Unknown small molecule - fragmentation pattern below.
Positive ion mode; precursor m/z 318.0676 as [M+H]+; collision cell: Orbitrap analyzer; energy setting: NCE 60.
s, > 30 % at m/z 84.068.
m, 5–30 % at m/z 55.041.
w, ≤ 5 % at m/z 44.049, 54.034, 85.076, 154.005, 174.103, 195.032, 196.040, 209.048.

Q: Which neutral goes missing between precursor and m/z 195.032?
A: C3H9NO2S
Q: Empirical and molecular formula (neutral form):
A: C12H16ClN3O3S
Q: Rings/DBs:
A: 6
Q: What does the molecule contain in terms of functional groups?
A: aniline nitrogen, sulfonamide, benzene ring, aryl chloride
Q: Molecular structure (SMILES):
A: Cc1c(OCC2=NCCN2)ccc(Cl)c1NS(C)(=O)=O
Q: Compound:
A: Dabuzalgron
